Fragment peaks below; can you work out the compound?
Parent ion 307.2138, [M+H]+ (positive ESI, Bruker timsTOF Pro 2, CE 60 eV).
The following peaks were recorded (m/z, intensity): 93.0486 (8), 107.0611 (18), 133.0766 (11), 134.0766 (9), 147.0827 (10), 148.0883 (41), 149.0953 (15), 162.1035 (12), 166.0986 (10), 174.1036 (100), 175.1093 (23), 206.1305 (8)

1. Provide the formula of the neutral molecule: C16H26N4O2
2. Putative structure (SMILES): N1(CC(O)C2CC2)CCN(c2cc(C)nc(COC)n2)CC1
